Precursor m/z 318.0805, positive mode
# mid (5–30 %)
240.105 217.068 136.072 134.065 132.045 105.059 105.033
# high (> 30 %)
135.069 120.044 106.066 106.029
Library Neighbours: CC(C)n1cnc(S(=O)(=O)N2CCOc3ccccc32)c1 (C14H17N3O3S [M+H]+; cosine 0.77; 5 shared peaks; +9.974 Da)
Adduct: [M+H]+
Candidate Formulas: C8H15Cl2F2N7 (-0.6 ppm), C16H15NO4S (+3.3 ppm), C9H15F3N3O4P (-6.3 ppm); 55 CHNOPSFCl formulas within 10 ppm
Formula: C16H15NO4S
Fragments: 135.069 C8H9NO+; 120.044 C7H6NO+; 106.066 C7H8N+
Groups: aniline nitrogen; sulfonamide; benzene ring
Smiles: C1COc2ccccc2N1S(=O)(=O)c1ccc2c(c1)CCO2
Instrument: Bruker timsTOF Pro 2
Collision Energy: 40 eV
Ccs: 239.6
